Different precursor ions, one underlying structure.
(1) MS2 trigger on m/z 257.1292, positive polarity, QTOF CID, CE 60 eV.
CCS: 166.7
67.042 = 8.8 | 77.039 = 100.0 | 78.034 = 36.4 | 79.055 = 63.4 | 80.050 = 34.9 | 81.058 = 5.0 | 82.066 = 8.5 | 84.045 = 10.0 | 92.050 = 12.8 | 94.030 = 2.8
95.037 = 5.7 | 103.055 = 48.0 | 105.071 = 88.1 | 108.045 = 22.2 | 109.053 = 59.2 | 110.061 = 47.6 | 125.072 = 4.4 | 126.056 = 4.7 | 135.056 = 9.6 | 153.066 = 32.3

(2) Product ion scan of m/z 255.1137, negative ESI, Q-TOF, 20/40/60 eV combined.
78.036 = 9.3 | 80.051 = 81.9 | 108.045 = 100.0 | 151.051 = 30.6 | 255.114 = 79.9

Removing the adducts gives 256.1219 from 257.1292 as [M+H]+, 256.1210 from 255.1137 as [M-H]-.
1. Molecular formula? C15H16N2O2
2. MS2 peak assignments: from the [M+H]+ precursor, 109.053 C6H7NO+, 105.071 C8H9+, 103.055 C8H7+, 79.055 C6H7+, 77.039 C6H5+
3. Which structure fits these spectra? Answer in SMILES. Cc1ccccc1CNC(=O)c1ccn(C)c(=O)c1
